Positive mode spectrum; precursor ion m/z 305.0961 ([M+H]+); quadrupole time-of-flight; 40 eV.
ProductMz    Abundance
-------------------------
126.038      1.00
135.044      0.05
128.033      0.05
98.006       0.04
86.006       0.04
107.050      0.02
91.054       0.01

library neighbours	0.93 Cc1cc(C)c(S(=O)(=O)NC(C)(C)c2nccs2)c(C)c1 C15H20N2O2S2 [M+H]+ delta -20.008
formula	C15H16N2O3S
fragments	135.044 C8H7O2+; 126.038 C6H8NS+; 86.006 C3H4NS+
groups	carboxylic acid; amide; benzene ring; thiazole
smiles	CC(C)(NC(=O)Cc1ccc(C(=O)O)cc1)c1nccs1
